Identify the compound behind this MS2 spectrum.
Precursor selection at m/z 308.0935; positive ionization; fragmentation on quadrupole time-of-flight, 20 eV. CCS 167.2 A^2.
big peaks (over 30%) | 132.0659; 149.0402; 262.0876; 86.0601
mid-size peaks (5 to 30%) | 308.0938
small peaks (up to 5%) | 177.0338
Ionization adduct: [M+H]+
Neutral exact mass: 307.0856
Fragment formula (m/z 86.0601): C4H8NO+
What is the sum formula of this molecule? C15H14FNO5
Output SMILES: O=C(O)C1COCCN1C(=O)Cc1coc2cc(F)ccc12
